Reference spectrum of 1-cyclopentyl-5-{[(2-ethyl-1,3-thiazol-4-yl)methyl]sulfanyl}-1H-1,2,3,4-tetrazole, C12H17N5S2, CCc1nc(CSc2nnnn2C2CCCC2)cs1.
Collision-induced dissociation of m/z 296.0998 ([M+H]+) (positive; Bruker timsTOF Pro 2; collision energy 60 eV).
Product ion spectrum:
mz,intensity
70.9955,763
76.9519,999
99.0144,133
101.0175,23
102.9676,407
114.0375,219
126.0380,504
158.0095,73
CCS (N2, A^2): 167.3
